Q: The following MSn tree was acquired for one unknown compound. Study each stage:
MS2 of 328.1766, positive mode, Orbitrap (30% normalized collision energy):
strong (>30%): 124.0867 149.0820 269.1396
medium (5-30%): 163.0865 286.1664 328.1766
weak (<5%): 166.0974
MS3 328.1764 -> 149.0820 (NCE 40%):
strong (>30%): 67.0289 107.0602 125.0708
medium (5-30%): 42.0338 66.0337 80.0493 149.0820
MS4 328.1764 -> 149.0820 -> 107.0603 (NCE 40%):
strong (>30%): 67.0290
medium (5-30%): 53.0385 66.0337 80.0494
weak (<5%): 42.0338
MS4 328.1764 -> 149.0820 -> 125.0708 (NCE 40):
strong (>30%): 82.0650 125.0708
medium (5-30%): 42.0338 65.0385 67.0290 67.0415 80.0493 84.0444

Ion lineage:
C17H22N5O2+ -(C10H13NO2)-> C7H9N4+ -(CH2N2)-> C6H7N2+
{"adduct": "[M+H]+", "formula": "C17H21N5O2", "smiles": "CCOc1ccc(NC(=NC(C)=O)Nc2nc(C)cc(C)n2)cc1"}
